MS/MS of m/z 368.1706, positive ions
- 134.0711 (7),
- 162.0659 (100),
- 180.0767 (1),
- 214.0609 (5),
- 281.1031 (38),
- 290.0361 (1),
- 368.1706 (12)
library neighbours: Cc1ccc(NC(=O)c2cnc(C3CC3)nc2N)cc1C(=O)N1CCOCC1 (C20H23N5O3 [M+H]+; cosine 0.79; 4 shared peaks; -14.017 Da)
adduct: [M+H]+
neutral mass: 367.1644
formula: C19H21N5O3
precursor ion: C19H22N5O3+
fragments: 281.1031 C15H13N4O2+; 162.0659 C8H8N3O+; 134.0711 C7H8N3+
smiles: Nc1nc(C2CC2)ncc1C(=O)Nc1cccc(C(=O)N2CCOCC2)c1
instrument: Orbitrap ID-X
collision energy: NCE 30
